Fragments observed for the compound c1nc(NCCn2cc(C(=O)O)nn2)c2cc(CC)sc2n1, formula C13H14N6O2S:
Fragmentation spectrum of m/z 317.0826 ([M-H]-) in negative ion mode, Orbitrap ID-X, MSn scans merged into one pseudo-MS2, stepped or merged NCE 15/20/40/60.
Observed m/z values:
40.019 <0.10>
68.025 <0.70>
112.015 <0.10>
177.049 <0.18>
188.029 <0.10>
204.060 <0.67>
245.087 <1.00>
273.093 <0.48>
